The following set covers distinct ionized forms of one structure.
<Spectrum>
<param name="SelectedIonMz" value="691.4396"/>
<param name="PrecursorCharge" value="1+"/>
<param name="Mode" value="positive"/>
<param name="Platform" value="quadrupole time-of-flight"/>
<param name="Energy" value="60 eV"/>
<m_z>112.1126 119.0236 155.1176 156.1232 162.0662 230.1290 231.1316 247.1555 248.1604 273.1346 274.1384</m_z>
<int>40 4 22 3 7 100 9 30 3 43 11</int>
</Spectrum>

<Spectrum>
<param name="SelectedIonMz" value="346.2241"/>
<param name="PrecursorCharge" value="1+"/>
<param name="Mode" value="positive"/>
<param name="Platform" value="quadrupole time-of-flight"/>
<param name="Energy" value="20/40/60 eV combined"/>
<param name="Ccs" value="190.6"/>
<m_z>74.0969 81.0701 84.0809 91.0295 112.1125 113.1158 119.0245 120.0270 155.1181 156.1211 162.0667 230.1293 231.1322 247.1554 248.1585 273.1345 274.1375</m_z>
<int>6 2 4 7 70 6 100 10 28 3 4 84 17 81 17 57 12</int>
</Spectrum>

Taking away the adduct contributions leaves 345.2162 from 691.4396 as [2M+H]+; 345.2168 from 346.2241 as [M+H]+.
1. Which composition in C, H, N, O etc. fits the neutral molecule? C18H27N5O2
2. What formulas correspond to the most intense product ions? from the [2M+H]+ precursor, 273.1346 C14H17N4O2+, 247.1555 C13H19N4O+, 230.1290 C13H16N3O+, 155.1176 C8H15N2O+, 112.1126 C7H14N+
3. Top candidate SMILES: CC(NC(=O)NC(C)(C)C)C1CCCN(C(=O)c2c[nH]c(C#N)c2)C1
